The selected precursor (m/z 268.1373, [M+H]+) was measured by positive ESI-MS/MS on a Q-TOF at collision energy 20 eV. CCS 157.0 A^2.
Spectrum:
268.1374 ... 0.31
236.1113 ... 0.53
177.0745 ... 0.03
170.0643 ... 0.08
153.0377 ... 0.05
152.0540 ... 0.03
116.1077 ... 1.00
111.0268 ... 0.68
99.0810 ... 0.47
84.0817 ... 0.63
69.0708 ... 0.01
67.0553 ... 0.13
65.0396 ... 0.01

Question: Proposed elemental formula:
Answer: C14H21NO2S
Question: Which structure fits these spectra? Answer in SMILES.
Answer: C(=O)(CCc1ccc(C)s1)NC1(COC)CCC1
